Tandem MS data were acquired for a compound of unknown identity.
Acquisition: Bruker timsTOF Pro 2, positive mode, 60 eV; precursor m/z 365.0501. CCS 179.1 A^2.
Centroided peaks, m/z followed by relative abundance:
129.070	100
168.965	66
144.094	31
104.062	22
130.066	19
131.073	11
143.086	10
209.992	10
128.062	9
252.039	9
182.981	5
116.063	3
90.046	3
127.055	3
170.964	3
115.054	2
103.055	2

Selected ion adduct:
[M+H]+
Which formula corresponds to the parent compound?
C16H17BrN2O3
List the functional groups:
carboxylic acid; tertiary amine; benzene ring; pyrrolidine; aryl bromide
Deduced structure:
CC1CC(c2ccc(Br)cc2)CN1Cc1nc(C(=O)O)co1
